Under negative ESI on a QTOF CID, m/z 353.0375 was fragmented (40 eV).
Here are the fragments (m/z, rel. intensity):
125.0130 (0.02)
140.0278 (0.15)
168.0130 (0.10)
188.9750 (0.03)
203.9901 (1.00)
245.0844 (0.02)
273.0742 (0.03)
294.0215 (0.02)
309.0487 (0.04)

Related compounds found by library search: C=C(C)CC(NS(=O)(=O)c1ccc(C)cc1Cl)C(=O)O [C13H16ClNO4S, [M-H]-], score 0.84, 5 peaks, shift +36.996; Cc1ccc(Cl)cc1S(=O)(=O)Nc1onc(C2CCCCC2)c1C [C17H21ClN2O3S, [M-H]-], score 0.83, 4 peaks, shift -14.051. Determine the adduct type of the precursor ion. [M-H]-. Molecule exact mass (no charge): 354.0441. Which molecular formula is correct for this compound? C15H15ClN2O4S. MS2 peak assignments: 309.0487 C14H14ClN2O2S-; 203.9901 C7H7ClNO2S-; 168.0130 C7H6NO2S-. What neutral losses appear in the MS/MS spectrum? CO2 (carbon dioxide) to 309.0487. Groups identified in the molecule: carboxylic acid; sulfonamide; benzene ring; pyridine; aryl chloride. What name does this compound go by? 2-chloro-3-methyl-5-{[(3-methylpyridin-2-yl)methyl]sulfamoyl}benzoic acid. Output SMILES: Cc1cccnc1CNS(=O)(=O)c1cc(C)c(Cl)c(C(=O)O)c1.
